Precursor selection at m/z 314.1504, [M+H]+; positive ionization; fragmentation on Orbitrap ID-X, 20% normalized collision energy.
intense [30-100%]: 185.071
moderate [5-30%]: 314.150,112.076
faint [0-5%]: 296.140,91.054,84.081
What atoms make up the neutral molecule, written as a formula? C17H19N3O3
Identify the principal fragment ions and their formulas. 185.071 C11H9N2O+, 112.076 C6H10NO+, 91.054 C7H7+
Structural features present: carboxylic acid; amide; benzene ring; piperidine; pyrazole
Enter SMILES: O=C(O)C1CCCN(C(=O)c2cnn(Cc3ccccc3)c2)C1
